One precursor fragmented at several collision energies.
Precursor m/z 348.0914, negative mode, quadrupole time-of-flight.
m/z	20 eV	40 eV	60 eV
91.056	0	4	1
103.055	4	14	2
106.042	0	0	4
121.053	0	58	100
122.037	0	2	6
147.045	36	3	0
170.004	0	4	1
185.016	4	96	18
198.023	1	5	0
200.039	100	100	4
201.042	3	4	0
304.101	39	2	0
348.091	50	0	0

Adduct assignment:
[M-H]-
Major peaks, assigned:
304.101 C16H18NO3S-; 200.039 C8H10NO3S-; 185.016 C7H7NO3S-; 147.045 C9H7O2-; 103.055 C8H7-
Formula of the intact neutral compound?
C17H19NO5S
Canonical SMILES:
c1ccc(C(=O)O)c(CCNS(=O)(=O)c2ccc(OC)c(C)c2)c1
